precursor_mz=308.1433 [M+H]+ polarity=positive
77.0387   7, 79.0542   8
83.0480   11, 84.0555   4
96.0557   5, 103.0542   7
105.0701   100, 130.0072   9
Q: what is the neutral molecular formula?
C15H21N3O2S
What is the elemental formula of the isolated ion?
C15H22N3O2S+
Which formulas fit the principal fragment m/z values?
130.0072 C3H4N3OS+; 105.0701 C8H9+; 103.0542 C8H7+; 96.0557 C4H6N3+; 84.0555 C3H6N3+; 79.0542 C6H7+; 77.0387 C6H5+
Unsaturation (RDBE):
7
Structure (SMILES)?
CC(C)Cn1nccc1NS(=O)(=O)CCc1ccccc1
MS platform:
Bruker timsTOF Pro 2
Which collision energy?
40 eV
Collision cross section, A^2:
166.9
